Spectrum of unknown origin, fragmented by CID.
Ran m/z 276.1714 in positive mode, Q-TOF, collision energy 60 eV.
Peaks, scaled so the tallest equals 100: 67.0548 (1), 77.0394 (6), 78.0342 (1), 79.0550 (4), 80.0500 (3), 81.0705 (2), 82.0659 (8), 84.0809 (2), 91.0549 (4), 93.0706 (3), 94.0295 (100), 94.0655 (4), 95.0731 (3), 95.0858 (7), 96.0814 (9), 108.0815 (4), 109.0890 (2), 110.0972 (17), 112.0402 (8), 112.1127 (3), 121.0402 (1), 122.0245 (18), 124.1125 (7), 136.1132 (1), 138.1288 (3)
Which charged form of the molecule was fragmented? [M+H]+. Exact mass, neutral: 275.1634. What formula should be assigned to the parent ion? C15H22N3O2+. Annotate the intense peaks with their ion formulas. 122.0245 C6H4NO2+; 110.0972 C7H12N+; 94.0295 C5H4NO+. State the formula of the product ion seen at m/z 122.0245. C6H4NO2+. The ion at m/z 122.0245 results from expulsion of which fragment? C9H18N2. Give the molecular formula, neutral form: C15H21N3O2. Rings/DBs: 7. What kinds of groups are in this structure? amide, phenol, tertiary amine, pyridine, piperidine. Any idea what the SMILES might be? CN1CCC2C(CCCN2C(=O)c2ncccc2O)C1.
